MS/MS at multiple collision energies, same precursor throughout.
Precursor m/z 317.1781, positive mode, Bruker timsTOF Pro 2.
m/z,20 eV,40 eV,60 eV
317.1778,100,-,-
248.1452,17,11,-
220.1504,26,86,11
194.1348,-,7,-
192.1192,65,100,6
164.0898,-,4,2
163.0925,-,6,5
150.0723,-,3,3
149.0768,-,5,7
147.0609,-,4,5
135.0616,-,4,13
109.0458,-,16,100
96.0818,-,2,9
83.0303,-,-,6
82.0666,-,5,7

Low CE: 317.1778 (C17H22FN4O+) most intense. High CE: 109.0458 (C7H6F+) most intense.
Precursor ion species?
[M+H]+
For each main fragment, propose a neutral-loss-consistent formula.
248.1452 C15H19FNO+, 220.1504 C14H19FN+, 192.1192 C12H15FN+, 135.0616 C9H8F+, 109.0458 C7H6F+
Which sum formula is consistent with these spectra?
C17H21FN4O
Annotated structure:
CC(C(=O)N1CCC(Cc2ccc(F)cc2)CC1)n1cncn1
